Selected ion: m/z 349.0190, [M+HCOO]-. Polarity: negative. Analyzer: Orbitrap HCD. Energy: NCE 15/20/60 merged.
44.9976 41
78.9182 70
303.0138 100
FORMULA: C14H13BrN2O
SMILES: c1cc(C)c(Br)cc1C(=O)NCc1cccnc1
NAME: 3-bromo-4-methyl-N-(3-pyridinylmethyl)benzamide
